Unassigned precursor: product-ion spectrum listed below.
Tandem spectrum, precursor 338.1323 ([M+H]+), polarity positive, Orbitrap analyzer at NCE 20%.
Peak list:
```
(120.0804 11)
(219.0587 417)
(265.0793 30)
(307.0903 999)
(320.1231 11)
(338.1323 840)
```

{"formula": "C19H19N3OS", "rdbe": "12", "groups": "amide; thioether; benzene ring; imidazole", "smiles": "CNC(=O)CSc1ncc(-c2ccccc2)n1-c1ccccc1C"}
